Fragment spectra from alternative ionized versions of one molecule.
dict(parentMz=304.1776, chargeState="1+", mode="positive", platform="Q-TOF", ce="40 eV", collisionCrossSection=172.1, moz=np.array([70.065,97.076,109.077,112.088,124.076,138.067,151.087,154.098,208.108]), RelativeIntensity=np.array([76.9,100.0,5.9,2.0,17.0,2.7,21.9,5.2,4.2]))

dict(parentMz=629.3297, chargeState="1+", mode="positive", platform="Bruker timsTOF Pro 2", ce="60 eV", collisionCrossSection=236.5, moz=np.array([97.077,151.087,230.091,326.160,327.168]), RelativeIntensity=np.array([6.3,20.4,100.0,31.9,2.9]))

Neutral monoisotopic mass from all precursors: 303.1703 from 304.1776 as [M+H]+, 303.1702 from 629.3297 as [2M+Na]+.
1. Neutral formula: C15H21N5O2
2. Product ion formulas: from the [M+H]+ precursor, 151.087 C8H11N2O+; 124.076 C7H10NO+; 109.077 C6H9N2+; 97.076 C5H9N2+; 70.065 C4H8N+
3. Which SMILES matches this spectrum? Cc1cc(C)n(CCC(=O)N2CCCC2c2noc(C)n2)n1
